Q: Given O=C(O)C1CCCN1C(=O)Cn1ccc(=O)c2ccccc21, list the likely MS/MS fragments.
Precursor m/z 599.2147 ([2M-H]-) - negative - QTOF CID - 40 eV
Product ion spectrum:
144.044 = 11
184.040 = 28
255.115 = 42
299.105 = 100
Collision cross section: 239.9
